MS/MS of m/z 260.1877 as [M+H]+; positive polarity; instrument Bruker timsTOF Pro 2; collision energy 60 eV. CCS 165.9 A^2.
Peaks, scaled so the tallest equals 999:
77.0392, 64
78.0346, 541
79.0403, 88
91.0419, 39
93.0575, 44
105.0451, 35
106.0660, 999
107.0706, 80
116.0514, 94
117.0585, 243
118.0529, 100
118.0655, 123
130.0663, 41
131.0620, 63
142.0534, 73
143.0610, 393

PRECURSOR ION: C14H22N5+
FRAGMENTS: 106.0660 C7H8N+, 93.0575 C6H7N+, 91.0419 C6H5N+, 78.0346 C5H4N+, 77.0392 C6H5+
FORMULA: C14H21N5
RDBE: 7
GROUPS: tertiary amine; pyridine
SMILES: CC(C)N(C)Cc1cn(C(C)c2ccccn2)nn1
